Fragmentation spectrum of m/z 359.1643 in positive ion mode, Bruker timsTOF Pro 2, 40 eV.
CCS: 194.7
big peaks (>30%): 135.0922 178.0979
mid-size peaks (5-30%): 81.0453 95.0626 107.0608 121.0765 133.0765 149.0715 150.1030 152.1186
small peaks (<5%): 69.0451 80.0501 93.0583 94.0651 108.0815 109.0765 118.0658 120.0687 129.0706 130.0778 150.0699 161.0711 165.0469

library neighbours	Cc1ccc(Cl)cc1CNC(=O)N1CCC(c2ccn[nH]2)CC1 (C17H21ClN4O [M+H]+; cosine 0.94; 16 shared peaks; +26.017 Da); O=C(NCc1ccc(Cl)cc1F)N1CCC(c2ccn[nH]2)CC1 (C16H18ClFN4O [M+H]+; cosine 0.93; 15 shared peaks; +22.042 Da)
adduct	[M+H]+
neutral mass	358.1560
candidate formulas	C12H22F4N6S (+2.1 ppm), C19H23ClN4O (+2.7 ppm), C20H18N6O (+7.9 ppm), C12H22N8O3S (+9.7 ppm); 74 CHNOPSFCl formulas within 10 ppm
formula	C19H23ClN4O
precursor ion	C19H24ClN4O+
fragments	178.0979 C9H12N3O+, 152.1186 C8H14N3+, 135.0922 C8H11N2+
smiles	O=C(NC1CC(c2ccc(Cl)cc2)C1)N1CCC(c2ccn[nH]2)CC1
